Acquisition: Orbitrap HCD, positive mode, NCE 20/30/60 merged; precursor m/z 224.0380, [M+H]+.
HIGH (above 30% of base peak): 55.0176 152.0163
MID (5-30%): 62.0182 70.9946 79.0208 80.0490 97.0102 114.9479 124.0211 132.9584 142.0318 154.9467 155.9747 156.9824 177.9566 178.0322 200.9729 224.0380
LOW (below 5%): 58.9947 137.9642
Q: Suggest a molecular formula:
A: C10H9NO3S
Q: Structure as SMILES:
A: O=C1CCSc2ccc(C(=O)O)cc2N1
